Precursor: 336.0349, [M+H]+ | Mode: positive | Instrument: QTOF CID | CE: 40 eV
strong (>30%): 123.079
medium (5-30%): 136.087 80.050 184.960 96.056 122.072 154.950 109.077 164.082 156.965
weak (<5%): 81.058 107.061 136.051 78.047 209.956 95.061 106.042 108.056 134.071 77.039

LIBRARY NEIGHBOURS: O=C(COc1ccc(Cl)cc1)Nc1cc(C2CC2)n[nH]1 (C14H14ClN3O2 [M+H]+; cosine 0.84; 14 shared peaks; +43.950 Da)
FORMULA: C14H14BrN3O2
SMILES: O=C(COc1ccc(Br)cc1)Nc1cc(C2CC2)n[nH]1
